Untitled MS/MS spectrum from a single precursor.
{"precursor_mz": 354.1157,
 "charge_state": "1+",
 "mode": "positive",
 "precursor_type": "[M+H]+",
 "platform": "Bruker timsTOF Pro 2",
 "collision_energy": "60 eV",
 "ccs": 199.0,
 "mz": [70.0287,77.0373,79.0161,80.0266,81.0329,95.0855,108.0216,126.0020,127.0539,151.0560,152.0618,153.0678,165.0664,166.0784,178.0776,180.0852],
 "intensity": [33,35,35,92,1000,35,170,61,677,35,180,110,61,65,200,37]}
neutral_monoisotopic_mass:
353.1086
Give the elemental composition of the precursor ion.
C20H20NO3S+
Fragment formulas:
178.0776 C14H10+, 127.0539 C10H7+, 108.0216 C6H4O2+, 81.0329 C5H5O+, 80.0266 C5H4O+
What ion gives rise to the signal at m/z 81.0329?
C5H5O+
Precursor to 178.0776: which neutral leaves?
C6H10NO3S
Informative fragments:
77.0373 = phenyl
Top-ranked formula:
C20H19NO3S
Calculate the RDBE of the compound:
12
Please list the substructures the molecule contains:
amide; thioether; benzene ring; furan
Q: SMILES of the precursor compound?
O=C(c1ccc(COc2ccc3ccccc3c2)o1)N1CCSCC1
